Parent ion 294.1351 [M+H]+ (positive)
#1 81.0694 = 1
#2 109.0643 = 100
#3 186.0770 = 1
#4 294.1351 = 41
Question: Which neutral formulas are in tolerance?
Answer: C8H17ClFN9 (-0.4 ppm), C16H15N5O (+0.6 ppm), C12H20FNO6 (+1.2 ppm), C10H20ClF4N3 (-1.2 ppm); 10 CHNOPSFCl formulas within 5 ppm
Question: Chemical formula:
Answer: C16H15N5O
Question: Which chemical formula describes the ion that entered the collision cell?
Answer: C16H16N5O+
Question: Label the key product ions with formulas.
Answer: 109.0643 C7H9O+
Question: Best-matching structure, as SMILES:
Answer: CC1=C(C(=O)Nc2cnn(-c3ncccc3C#N)c2)CCC1
Question: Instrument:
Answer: Orbitrap ID-X
Question: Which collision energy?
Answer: NCE 20
